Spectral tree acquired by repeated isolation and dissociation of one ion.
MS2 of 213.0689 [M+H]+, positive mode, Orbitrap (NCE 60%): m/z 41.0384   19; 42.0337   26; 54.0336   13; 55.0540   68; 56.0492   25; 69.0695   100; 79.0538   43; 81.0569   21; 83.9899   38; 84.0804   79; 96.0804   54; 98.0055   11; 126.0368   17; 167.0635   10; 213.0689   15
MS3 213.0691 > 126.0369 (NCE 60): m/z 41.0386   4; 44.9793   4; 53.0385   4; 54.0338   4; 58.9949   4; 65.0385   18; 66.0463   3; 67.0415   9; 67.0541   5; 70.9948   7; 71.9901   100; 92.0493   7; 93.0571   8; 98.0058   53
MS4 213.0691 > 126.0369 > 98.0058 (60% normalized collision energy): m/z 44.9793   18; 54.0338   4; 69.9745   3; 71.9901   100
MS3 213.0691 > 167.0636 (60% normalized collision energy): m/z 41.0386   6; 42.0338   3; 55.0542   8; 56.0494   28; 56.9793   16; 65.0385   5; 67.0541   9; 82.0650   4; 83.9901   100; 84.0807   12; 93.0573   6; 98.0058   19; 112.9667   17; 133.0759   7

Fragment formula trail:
C9H13N2O2S+ -(CH2O2)-> C8H11N2S+
1. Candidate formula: C9H12N2O2S
2. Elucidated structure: O=C(O)c1csc(N2CCCCC2)n1
